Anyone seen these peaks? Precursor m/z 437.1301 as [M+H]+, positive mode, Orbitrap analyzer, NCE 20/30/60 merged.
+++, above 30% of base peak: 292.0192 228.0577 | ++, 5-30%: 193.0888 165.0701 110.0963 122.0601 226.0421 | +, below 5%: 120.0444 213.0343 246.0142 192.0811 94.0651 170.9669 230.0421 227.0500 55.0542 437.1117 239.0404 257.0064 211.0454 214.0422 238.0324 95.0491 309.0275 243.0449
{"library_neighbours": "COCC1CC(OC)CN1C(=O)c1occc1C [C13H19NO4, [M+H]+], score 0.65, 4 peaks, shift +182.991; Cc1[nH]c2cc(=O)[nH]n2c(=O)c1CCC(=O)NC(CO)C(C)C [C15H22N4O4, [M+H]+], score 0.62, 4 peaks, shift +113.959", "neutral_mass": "436.1224", "formula": "C21H25ClN2O4S", "fragments": "292.0192 C14H11ClNO2S+; 228.0577 C14H11ClN+; 165.0701 C13H9+", "rdbe": "10", "smiles": "CN1c2ccccc2C(NCCCCCCC(=O)O)c2ccc(Cl)cc2S1(=O)=O", "name": "Tianeptine"}
